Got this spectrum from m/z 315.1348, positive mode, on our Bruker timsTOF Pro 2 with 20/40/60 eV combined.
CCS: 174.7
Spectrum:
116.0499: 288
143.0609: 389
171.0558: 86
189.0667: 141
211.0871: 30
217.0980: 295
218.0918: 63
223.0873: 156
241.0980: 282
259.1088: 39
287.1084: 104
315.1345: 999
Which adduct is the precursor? [M+H]+
So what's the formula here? C17H18N2O4
Functional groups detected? ester, amide, benzene ring, pyridine
Best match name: ethyl 4-(oxolane-2-amido)quinoline-2-carboxylate
What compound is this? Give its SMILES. CCOC(=O)c1cc(NC(=O)C2CCCO2)c2ccccc2n1
